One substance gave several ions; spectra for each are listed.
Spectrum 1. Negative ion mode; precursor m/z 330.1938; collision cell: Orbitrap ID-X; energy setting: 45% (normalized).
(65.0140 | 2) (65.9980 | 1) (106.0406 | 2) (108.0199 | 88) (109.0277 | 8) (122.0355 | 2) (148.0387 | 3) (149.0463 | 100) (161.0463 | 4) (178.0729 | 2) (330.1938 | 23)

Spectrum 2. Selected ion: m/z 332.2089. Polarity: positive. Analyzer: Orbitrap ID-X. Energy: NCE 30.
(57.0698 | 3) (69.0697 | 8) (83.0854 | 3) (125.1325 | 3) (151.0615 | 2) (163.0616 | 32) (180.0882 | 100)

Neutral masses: 331.2011 from 330.1938 as [M-H]-, 331.2016 from 332.2089 as [M+H]+.
Molecular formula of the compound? C17H25N5O2
Peak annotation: from the [M+H]+ precursor, 180.0882 C7H10N5O+; 163.0616 C7H7N4O+; 125.1325 C9H17+; 69.0697 C5H9+
Q: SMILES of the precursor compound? CC(C)C1CCC(C(=O)NCCc2nnc3c(=O)[nH]ccn23)CC1
